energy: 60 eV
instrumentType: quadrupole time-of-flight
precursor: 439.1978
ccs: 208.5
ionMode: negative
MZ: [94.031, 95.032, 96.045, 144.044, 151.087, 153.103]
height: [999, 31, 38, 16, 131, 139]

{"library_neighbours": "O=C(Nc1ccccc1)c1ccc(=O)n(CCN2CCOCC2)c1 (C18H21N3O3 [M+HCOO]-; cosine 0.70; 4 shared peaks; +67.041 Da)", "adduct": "[M+HCOO]-", "candidate_formulas": "C22H26N4O3 (-2.3 ppm), C12H27ClF4N8 (+3.2 ppm), C16H31ClF4N2O2 (-3.6 ppm), C21H31ClN2O3 (-6.9 ppm), C16H32FN4O2PS (+7.2 ppm); 73 CHNOPSFCl formulas within 10 ppm", "formula": "C22H26N4O3", "smiles": "c1(=O)ccccn1Cc1ccc(CNC(=O)N2CCCC3C(=O)N(C)CC32)cc1"}
